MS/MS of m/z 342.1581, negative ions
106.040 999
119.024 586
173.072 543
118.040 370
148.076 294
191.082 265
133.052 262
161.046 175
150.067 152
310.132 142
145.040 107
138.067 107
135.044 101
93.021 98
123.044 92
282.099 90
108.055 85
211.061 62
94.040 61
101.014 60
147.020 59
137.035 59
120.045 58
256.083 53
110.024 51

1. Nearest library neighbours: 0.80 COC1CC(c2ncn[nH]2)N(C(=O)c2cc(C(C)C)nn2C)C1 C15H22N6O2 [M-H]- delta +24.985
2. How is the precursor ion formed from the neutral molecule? [M-H]-
3. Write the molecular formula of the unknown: C17H21N5O3
4. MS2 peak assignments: 173.072 C10H9N2O-, 119.024 C6H3N2O-, 106.040 C5H4N3-
5. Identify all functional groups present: amide, methoxy, pyridine, pyrrolidine
6. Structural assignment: COC1CC(c2ncn[nH]2)N(C(=O)c2ccnc(OC3CCC3)c2)C1
7. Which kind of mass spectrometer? Bruker timsTOF Pro 2
8. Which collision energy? 40 eV
9. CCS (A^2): 181.6
